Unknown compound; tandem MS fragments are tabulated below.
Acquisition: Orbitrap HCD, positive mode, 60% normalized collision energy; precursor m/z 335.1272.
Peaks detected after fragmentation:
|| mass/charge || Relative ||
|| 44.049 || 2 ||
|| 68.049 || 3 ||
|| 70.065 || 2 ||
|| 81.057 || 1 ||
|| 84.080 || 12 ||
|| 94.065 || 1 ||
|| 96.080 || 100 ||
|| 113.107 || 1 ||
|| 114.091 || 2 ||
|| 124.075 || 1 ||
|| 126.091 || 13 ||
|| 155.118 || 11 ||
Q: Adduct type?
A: [M+H]+
Q: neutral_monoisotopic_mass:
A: 334.1197
Q: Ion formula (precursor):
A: C16H20ClN4O2+
Q: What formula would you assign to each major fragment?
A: 155.118 C8H15N2O+; 126.091 C7H12NO+; 96.080 C6H10N+; 84.080 C5H10N+
Q: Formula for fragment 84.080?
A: C5H10N+
Q: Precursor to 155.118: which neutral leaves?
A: C8H5ClN2O
Q: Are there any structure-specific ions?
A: 84.080 = tetrahydropyridinium (piperidine type)
Q: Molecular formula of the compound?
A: C16H19ClN4O2
Q: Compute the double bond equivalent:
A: 9
Q: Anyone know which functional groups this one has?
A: amide; tertiary amine; benzene ring; piperidine; aryl chloride
Q: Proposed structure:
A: CC(=O)NC1CCCN(Cc2nc(-c3ccc(Cl)cc3)no2)C1
